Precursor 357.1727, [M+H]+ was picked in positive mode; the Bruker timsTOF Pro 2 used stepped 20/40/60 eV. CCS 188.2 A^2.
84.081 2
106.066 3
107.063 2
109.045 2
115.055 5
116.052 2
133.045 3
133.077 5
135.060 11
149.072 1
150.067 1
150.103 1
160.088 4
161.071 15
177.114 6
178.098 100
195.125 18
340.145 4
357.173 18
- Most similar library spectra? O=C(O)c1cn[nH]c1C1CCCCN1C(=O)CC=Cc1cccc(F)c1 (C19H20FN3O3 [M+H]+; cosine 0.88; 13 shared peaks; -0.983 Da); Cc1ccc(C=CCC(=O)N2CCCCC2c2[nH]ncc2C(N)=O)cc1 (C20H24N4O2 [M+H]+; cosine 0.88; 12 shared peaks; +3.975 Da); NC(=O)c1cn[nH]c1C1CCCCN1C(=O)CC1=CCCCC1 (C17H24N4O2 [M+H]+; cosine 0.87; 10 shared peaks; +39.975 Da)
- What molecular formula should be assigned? C19H21FN4O2
- What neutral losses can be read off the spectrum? H3N (ammonia) to 340.145
- Anything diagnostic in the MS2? 109.045 = fluorobenzyl, 84.081 = tetrahydropyridinium (piperidine type)
- Substructure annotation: amide; benzene ring; piperidine; pyrazole; aryl fluoride
- Canonical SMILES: NC(=O)c1cn[nH]c1C1CCCCN1C(=O)CC=Cc1cccc(F)c1
